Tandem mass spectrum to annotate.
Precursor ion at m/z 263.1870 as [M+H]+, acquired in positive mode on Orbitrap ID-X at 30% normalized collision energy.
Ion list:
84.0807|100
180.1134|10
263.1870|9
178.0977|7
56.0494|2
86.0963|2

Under [M+H]+, neutral M equals 263.1870 - 1.0073 = 262.1797 Da.
Formula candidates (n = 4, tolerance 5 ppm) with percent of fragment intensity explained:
C14H22N4O +1.4 ppm, 100%
C11H23FN4O2 -3.0 ppm, 86%
C14H30S2 +3.2 ppm, 0%
C12H27N2O2P -4.9 ppm, 86%
Looks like C14H22N4O is the answer: fragments fit, +1.4 ppm, RDBE 6.
Here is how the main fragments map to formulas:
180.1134 C9H14N3O+, loss of C5H9N
178.0977 C9H12N3O+, loss of C5H11N
84.0807 C5H10N+, loss of C9H13N3O; tetrahydropyridinium (piperidine type)
Confirmed: N1CCCC(n2cc(C(=O)NCC3(C)CC3)cn2)C1 (C14H22N4O).
